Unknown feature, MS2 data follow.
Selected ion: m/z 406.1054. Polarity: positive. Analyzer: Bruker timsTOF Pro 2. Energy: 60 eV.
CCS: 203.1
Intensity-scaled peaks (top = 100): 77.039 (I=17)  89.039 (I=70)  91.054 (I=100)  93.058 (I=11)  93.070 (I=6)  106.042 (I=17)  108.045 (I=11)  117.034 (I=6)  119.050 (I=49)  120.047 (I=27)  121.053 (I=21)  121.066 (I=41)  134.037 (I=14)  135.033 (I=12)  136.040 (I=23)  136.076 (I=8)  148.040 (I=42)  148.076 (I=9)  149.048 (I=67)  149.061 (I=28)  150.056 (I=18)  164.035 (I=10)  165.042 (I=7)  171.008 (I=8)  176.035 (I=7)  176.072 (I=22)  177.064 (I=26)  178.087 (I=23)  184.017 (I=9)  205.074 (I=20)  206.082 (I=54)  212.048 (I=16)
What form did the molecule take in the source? [M+H]+
Empirical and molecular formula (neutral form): C20H20ClNO6
Can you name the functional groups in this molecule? ester, amide, methoxy, benzene ring, aryl chloride
Canonical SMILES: COC(=O)Cc1ccc(OCC(=O)Nc2cc3c(cc2Cl)OCCCO3)cc1
